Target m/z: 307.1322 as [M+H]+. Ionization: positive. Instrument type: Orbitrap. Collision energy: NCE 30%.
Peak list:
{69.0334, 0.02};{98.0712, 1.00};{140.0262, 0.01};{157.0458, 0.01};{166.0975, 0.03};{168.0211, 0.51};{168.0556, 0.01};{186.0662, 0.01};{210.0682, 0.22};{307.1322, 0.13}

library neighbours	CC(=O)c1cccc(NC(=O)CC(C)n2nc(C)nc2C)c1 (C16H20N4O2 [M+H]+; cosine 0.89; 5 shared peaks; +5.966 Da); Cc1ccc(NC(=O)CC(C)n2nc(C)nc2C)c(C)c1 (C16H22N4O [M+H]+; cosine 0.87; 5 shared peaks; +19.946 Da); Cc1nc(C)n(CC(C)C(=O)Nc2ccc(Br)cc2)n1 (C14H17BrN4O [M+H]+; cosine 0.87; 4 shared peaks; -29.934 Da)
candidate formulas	C7H21Cl2FN8 (-0.3 ppm), C15H19ClN4O (+0.6 ppm), C9H20F2N2O7 (+3.5 ppm); 21 CHNOPSFCl formulas within 5 ppm
formula	C15H19ClN4O
fragments	210.0682 C11H13ClNO+; 168.0211 C8H7ClNO+; 166.0975 C8H12N3O+; 98.0712 C4H8N3+
rdbe	8
groups	amide; benzene ring; aryl chloride
smiles	Cc1nc(C)n(C(C)CC(=O)Nc2cc(Cl)ccc2C)n1
